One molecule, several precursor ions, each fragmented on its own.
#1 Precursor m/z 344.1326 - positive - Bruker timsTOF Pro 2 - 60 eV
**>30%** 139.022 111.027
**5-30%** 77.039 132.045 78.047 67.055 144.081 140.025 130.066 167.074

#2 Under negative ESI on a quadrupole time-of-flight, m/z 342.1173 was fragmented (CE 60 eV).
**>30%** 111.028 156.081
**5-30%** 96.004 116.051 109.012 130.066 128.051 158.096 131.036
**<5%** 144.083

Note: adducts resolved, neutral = 343.1253 from 344.1326 as [M+H]+, 343.1246 from 342.1173 as [M-H]-.
Elemental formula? C19H21NO3S. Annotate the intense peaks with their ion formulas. from the [M-H]- precursor, 156.081 C11H10N-, 116.051 C8H6N-, 111.028 C6H7S-, 109.012 C6H5S-, 96.004 C5H4S-. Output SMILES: Cc1cc(C(=O)N2CC(CCC(=O)O)Cc3ccccc32)c(C)s1.
